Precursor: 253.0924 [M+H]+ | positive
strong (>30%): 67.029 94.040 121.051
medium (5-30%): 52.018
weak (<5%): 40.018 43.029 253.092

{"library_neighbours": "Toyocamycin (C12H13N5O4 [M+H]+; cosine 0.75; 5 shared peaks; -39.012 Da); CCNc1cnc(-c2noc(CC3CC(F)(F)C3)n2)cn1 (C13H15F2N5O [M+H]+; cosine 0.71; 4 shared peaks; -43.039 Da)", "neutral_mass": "252.0859", "candidate_formulas": "C8H14F2N4OS (-2.0 ppm), C9H16O8 (+2.4 ppm), C11H13FN4S (+2.5 ppm), C10H12N4O4 (-2.9 ppm), C9H15F2N2O2P (+4.8 ppm); 10 CHNOPSFCl formulas within 5 ppm", "formula": "C10H12N4O4", "fragments": "121.051 C5H5N4+", "class": "Purine nucleosides", "np_class": "Carbohydrates; Nucleosides", "groups": "alcohol, imidazole, pyrimidine", "name": "Nebularine", "smiles": "OCC1OC(n2cnc3cncnc32)C(O)C1O", "reported_from": "Phellinus igniarius, Streptomyces yokosukanensis, Streptomyces sparsogenes", "instrument": "Orbitrap ID-X, MSn scans merged into one pseudo-MS2", "collision_energy": "stepped or merged NCE 15/20/40/60"}
